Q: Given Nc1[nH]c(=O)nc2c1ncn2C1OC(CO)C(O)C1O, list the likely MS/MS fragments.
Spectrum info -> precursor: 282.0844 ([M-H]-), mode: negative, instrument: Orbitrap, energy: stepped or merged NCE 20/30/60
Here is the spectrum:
150.0420 (100%); 107.0360 (38%); 282.0831 (15%); 108.0200 (3%); 182.0137 (2%)
